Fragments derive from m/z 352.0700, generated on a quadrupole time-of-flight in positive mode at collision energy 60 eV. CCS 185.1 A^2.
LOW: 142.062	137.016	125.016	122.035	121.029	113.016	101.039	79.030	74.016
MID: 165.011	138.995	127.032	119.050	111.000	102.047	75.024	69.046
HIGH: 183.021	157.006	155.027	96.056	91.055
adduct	[M+H]+
formula	C15H14ClN3O5
groups	carboxylic acid, amide, benzene ring, pyrazole, aryl chloride
name	2-{3-[2-(8-chloro-2,3-dihydro-1,4-benzodioxin-6-yl)acetamido]-1H-pyrazol-1-yl}acetic acid
smiles	O=C(O)Cn1ccc(NC(=O)Cc2cc(Cl)c3c(c2)OCCO3)n1
